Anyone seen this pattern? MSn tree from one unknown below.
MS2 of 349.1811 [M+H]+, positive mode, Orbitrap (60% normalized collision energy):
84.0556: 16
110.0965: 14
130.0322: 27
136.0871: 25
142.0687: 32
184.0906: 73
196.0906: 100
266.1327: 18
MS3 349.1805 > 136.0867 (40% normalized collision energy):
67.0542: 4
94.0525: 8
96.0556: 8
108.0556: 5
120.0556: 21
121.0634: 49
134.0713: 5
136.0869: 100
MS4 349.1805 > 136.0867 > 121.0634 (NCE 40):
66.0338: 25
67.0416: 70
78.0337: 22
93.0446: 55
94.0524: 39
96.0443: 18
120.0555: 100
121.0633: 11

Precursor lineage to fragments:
C16H25N6OS+ -(C9H15N3OS)-> C7H10N3+ -(CH3)-> C6H7N3+
Question: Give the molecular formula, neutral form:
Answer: C16H24N6OS
Question: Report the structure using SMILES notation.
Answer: Cn1ncnc1C1(O)CCN(c2nc(C3CCCCC3)ns2)CC1
